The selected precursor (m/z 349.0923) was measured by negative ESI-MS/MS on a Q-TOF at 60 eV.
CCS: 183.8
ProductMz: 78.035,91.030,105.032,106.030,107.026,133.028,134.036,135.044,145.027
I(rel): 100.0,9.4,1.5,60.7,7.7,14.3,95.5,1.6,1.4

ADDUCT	[M-H]-
NEUTRAL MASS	350.0991
CANDIDATE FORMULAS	C16H13F3N4O2 (+1.5 ppm), C10H18N6O6S (-3.6 ppm), C21H18O3S (+5.5 ppm), C19H20F2S2 (+6.1 ppm); 109 CHNOPSFCl formulas within 10 ppm
FORMULA	C16H13F3N4O2
SMILES	CC(NC(=O)c1cccn2c(=O)[nH]nc12)c1cccc(C(F)(F)F)c1
